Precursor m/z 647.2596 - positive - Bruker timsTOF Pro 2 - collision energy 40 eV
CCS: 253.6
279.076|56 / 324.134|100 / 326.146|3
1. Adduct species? [2M+H]+
2. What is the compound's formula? C18H17N3O3
3. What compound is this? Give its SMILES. CCNC(=O)c1cccc(NC(=O)c2cc3nc(C)ccc3o2)c1
